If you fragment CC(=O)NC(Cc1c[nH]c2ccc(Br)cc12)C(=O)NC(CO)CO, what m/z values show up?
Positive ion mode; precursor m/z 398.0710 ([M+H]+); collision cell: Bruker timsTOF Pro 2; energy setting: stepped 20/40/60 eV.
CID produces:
# mz, Height, Annotation
92.0717, 54, C3H10NO2+
130.0658, 23, C9H8N+
131.0736, 15, C9H9N+
131.0829, 10, C5H11N2O2+
157.0762, 13, 
158.0846, 88, 
173.0922, 24, C7H13N2O3+
185.0929, 20, C8H13N2O3+
207.9764, 31, C9H7BrN+
237.0024, 100, C10H10BrN2+
246.9868, 16, C11H8BrN2+
247.9709, 15, C11H7BrNO+
264.9979, 19, C11H10BrN2O+
279.0126, 54, C12H12BrN2O+
307.0073, 18, C13H12BrN2O2+
380.0612, 52, C16H19BrN3O3+
CCS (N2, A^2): 180.6
